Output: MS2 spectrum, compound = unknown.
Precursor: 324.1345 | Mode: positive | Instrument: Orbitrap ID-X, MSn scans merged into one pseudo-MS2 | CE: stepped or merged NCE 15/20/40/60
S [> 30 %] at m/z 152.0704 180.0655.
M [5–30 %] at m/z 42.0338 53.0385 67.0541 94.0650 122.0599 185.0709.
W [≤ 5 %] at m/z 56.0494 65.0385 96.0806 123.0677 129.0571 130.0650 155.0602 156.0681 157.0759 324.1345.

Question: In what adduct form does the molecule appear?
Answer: [M+H]+
Question: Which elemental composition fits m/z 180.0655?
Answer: C9H10NO3+
Question: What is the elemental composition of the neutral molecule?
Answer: C18H17N3O3
Question: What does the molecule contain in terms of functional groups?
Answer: amide, benzene ring, pyridine
Question: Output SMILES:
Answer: O=c1cc(C)n(C)cc1OCC(=O)Nc1cccc2cccnc12
